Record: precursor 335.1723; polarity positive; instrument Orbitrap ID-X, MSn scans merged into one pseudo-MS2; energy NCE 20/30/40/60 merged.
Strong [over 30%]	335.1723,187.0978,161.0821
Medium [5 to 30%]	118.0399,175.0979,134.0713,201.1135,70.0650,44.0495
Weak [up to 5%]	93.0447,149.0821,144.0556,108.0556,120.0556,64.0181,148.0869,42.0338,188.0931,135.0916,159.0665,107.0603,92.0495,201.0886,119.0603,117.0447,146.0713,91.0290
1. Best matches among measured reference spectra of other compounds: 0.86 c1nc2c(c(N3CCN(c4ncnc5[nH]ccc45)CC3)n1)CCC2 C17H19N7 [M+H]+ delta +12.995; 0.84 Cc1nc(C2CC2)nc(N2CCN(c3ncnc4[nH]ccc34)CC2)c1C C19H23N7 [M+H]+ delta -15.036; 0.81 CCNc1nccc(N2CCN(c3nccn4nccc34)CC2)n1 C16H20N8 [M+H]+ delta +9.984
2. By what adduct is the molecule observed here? [M+H]+
3. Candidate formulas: C17H18N8 (-1.3 ppm), C16H28ClFN2S (+1.3 ppm), C15H27ClN2O4 (-2.7 ppm); 16 CHNOPSFCl formulas within 5 ppm
4. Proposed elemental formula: C17H18N8
5. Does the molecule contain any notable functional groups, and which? piperazine, pyrazole, pyrimidine
6. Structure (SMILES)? Cc1cc(N2CCN(c3ncnc4cc[nH]c34)CC2)n2nccc2n1
